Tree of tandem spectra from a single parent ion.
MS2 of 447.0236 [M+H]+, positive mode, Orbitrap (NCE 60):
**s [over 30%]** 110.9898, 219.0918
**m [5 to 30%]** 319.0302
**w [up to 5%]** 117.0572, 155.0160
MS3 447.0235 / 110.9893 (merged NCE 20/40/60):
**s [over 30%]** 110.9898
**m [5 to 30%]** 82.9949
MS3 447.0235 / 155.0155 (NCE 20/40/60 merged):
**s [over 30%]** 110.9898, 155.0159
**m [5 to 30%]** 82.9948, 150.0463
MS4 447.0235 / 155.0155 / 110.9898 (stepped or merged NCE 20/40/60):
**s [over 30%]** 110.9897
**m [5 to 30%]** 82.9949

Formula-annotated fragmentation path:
C20H16ClN2O4S2+, minus C15H13ClN2O3S gives C5H3OS+
C20H16ClN2O4S2+, minus C13H9ClN2O2S gives C7H7O2S+, minus C2H4O gives C5H3OS+
- Give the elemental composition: C20H15ClN2O4S2
- What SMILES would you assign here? O=C(OCCN(C1=NS(=O)(=O)c2ccccc21)c1ccc(Cl)cc1)c1cccs1
